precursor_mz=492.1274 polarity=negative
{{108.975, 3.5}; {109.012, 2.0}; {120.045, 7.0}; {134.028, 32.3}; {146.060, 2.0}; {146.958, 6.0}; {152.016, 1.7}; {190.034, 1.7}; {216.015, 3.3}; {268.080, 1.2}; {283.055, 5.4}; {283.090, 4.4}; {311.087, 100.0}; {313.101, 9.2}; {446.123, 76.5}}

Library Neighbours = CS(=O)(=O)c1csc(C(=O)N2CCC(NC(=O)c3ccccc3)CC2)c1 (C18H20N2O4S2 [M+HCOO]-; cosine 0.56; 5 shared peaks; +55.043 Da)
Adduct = [M+HCOO]-
Formula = C21H25N3O4S2
Precursor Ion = C22H26N3O6S2-
Neutral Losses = CH2O2 (formic acid from the adduct) to 446.123
Rdbe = 11
Groups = amide; sulfonamide; benzene ring; piperidine; pyrrolidine; thiophene
Smiles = C1CCN(S(=O)(=O)c2ccsc2C(=O)N2CCC(NC(=O)c3ccccc3)CC2)C1
Instrument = Bruker timsTOF Pro 2
Collision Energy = 40 eV
Ccs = 211.2
